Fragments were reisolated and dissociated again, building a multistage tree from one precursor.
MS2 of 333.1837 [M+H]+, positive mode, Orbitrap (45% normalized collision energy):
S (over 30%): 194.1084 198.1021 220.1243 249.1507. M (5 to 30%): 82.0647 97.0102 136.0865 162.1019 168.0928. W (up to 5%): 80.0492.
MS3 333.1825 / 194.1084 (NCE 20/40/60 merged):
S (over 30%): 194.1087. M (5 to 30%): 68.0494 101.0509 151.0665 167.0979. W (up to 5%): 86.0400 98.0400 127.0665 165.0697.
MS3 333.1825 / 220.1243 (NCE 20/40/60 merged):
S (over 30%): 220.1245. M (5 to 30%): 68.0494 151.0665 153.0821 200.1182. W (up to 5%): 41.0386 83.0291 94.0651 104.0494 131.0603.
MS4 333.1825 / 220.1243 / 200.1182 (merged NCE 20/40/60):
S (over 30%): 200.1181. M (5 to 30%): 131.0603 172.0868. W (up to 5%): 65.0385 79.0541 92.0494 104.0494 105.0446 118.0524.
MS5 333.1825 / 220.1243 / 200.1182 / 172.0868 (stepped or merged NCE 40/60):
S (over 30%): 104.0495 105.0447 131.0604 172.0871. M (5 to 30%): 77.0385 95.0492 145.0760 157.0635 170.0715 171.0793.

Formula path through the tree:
C16H22FN6O+, minus C6H9N3O gives C10H13FN3+
C16H22FN6O+, minus C4H7N3O gives C12H15FN3+, minus FH gives C12H14N3+, minus C2H4 gives C10H10N3+
- MolecularFormula: C16H21FN6O
- What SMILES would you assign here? Cc1nnc(CN2CCN(c3nc(C4CC4)nc(C)c3F)CC2)o1
